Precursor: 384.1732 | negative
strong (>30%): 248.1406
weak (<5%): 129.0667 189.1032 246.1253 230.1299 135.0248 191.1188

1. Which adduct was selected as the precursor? [M-H]-
2. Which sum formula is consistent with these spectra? C21H24FN3O3
3. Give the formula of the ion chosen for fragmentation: C21H23FN3O3-
4. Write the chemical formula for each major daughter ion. 248.1406 C13H18N3O2-, 189.1032 C11H13N2O-, 129.0667 C5H9N2O2-
5. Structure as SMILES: CCc1cnccc1CNC(=O)C1CC(O)CN1C(=O)Cc1ccccc1F
6. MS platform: Orbitrap ID-X
7. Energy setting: 30% (normalized)
